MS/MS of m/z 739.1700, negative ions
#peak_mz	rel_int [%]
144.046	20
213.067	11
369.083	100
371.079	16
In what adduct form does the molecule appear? [2M-H]-. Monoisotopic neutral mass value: 370.0884. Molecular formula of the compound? C20H16ClFN2O2. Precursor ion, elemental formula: C40H31Cl2F2N4O4-. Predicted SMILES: O=C(NC1CC(c2ccc(F)c(Cl)c2)C1)c1cc2ccccc2c(=O)[nH]1. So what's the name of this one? 1-oxo-N-[(1r,3r)-3-(3-chloro-4-fluorophenyl)cyclobutyl]-1,2-dihydroisoquinoline-3-carboxamide. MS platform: Bruker timsTOF Pro 2. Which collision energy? 20/40/60 eV combined. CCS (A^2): 269.9.
